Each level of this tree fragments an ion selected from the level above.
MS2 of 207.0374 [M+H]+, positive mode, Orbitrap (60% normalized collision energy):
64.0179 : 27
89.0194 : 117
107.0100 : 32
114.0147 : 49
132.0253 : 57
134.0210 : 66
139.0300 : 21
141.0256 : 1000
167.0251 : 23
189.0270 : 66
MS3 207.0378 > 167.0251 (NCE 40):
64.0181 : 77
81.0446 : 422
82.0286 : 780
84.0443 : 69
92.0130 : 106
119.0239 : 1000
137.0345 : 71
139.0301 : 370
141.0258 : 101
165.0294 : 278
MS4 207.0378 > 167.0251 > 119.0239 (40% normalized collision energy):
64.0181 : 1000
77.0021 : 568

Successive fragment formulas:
C7H6F3N2O2+ -(F2H2)-> C7H4FN2O2+ -(CHFO)-> C6H3N2O+
Formula: C7H5F3N2O2
Name: 2-AMINO-4-(TRIFLUOROMETHYL)NICOTINIC ACID
Smiles: Nc1nccc(C(F)(F)F)c1C(=O)O
